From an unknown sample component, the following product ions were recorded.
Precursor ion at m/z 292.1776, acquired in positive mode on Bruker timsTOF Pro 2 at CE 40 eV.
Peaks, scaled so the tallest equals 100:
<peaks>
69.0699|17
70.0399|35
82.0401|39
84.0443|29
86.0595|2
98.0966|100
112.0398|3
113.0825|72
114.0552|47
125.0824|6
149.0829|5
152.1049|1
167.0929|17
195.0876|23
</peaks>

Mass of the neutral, [M+H]+ basis: 292.1776 - 1.0073 = 291.1703 Da
Taking C14H21N5O2 from the 10 candidates at 10 ppm (+2.7 ppm error, RDBE 7).
Key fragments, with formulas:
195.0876 C8H11N4O2+, loss of C6H11N
167.0929 C7H11N4O+, loss of C7H11NO
114.0552 C5H8NO2+, loss of C9H14N4
113.0825 C4H9N4+, loss of C10H13NO2
98.0966 C6H12N+, loss of C8H10N4O2
84.0443 C4H6NO+, loss of C10H16N4O
82.0401 C3H4N3+, loss of C11H18N2O2
70.0399 C2H4N3+, loss of C12H18N2O2
69.0699 C5H9+, loss of C9H13N5O2
Observed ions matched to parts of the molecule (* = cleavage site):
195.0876 *C(=O)CC(*)C(=O)N(C)Cc1nnc[nH]1
114.0552 *C(=O)C1CC(=O)N(*)C1
113.0825 *N(C)Cc1nnc[nH]1
98.0966 *CN(*)C1CCCC1
Formula C14H21N5O2 - structure CN(Cc1nnc[nH]1)C(=O)C1CC(=O)N(C2CCCC2)C1.
